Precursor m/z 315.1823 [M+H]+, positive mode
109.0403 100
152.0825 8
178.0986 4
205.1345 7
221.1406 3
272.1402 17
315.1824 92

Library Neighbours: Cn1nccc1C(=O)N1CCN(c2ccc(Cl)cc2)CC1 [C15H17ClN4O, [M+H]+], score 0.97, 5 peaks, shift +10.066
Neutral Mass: 314.1743
Candidate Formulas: C17H22N4O2 (+2.4 ppm), C17H30OS2 (+3.9 ppm), C14H26ClF3N2 (+4.3 ppm), C12H23ClN8 (+5.1 ppm), C16H26O6 (+6.6 ppm); 28 CHNOPSFCl formulas within 10 ppm
Formula: C17H22N4O2
Fragments: 272.1402 C15H18N3O2+, 205.1345 C12H17N2O+, 178.0986 C9H12N3O+, 152.0825 C7H10N3O+, 109.0403 C5H5N2O+
Smiles: Cn1cc(C(=O)N2CCN(CCOc3ccccc3)CC2)cn1
Instrument: Bruker timsTOF Pro 2
Collision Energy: 20 eV
Ccs: 181.7
